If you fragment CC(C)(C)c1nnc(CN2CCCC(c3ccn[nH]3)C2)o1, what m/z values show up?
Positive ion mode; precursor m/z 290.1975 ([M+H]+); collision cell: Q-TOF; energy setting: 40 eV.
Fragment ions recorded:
164.1190(100) 121.0766(26) 135.0921(7) 82.0652(4) 81.0449(3) 95.0607(3) 133.0762(2) 136.0902(2)
CCS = 174.2
